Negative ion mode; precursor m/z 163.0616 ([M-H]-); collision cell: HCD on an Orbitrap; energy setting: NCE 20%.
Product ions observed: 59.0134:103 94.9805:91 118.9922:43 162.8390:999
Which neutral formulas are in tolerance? C6H12O5 (+2.5 ppm), C7H16S2 (-2.8 ppm)
Formula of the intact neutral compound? C6H12O5
